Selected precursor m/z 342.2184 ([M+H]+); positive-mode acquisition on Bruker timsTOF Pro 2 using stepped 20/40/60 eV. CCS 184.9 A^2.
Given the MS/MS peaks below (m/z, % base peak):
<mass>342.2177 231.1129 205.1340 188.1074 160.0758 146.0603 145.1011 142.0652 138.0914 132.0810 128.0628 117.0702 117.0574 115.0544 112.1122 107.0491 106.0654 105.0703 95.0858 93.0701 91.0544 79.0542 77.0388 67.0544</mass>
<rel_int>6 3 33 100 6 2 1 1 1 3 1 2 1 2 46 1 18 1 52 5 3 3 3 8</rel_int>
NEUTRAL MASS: 341.2103
PRECURSOR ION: C20H28N3O2+
FRAGMENTS: 205.1340 C12H17N2O+, 188.1074 C12H14NO+, 160.0758 C10H10NO+, 112.1122 C7H14N+, 106.0654 C7H8N+, 95.0858 C7H11+, 93.0701 C7H9+, 67.0544 C5H7+
DIAGNOSTIC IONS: 91.0544 = benzyl/tropylium
FORMULA: C20H27N3O2
RDBE: 9
GROUPS: amide, urea, benzene ring
NAME: N-{3-[({[(cyclohex-3-en-1-yl)methyl]carbamoyl}amino)methyl]phenyl}cyclobutanecarboxamide
SMILES: O=C(NCc1cccc(NC(=O)C2CCC2)c1)NCC1CC=CCC1
